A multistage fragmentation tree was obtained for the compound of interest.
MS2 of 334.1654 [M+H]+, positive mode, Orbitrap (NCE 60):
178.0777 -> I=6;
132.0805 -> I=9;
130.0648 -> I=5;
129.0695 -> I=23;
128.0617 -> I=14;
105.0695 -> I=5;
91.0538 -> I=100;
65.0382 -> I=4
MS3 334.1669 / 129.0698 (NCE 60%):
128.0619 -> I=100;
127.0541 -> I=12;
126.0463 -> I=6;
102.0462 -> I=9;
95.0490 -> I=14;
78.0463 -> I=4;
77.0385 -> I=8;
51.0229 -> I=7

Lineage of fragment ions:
C19H20N5O+, minus C9H11N5O gives C10H9+
What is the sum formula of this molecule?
C19H19N5O
Best-matching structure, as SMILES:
O=C(Cn1cnnn1)N1CCc2ccccc2C1Cc1ccccc1
